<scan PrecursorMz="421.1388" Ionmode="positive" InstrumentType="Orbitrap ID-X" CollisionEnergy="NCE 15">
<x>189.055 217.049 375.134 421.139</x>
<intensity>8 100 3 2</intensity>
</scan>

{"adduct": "[M+H]+", "candidate_formulas": "C20H24ClF3O4 (0.0 ppm), C18H21ClN6O4 (+0.6 ppm), C23H20N2O6 (-1.5 ppm), C18H29ClF4S2 (-4.8 ppm); 106 CHNOPSFCl formulas within 5 ppm", "formula": "C23H20N2O6", "fragments": "217.049 C12H9O4+; 189.055 C11H9O3+", "smiles": "Cc1c(CC(=O)NC(Cc2c[nH]c3ccccc23)C(=O)O)c(=O)oc2cc(O)ccc12", "name": "EiM07-20340"}
